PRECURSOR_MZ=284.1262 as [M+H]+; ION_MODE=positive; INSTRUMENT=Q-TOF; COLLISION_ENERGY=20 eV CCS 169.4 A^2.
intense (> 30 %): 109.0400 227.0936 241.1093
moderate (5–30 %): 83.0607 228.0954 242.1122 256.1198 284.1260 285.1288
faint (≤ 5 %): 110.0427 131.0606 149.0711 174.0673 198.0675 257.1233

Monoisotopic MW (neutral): 283.1182. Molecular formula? C13H13N7O. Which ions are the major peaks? 109.0400 C5H5N2O+, 83.0607 C4H7N2+. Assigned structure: Cn1cc(C(=O)Nc2cccc(-c3nnnn3C)c2)cn1. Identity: 1-methyl-N-[3-(1-methyl-1H-1,2,3,4-tetrazol-5-yl)phenyl]-1H-pyrazole-4-carboxamide.
